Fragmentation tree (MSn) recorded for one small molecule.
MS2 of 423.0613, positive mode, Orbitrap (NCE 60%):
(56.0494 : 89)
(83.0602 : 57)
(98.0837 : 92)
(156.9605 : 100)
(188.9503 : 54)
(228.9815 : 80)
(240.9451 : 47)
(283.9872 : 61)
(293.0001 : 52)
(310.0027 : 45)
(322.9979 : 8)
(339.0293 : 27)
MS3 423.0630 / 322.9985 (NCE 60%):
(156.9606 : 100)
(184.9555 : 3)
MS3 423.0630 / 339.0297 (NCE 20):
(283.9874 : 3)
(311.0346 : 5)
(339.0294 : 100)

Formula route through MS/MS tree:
C18H17Cl2N4O4+, minus C4H8N2O gives C14H9Cl2N2O3+
C18H17Cl2N4O4+, minus C3H4N2O gives C15H13Cl2N2O3+
adduct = [M+H]+
formula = C18H16Cl2N4O4
smiles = Cc1nonc1CN1CCN(C(=O)c2cc(=O)c3cc(Cl)cc(Cl)c3o2)CC1
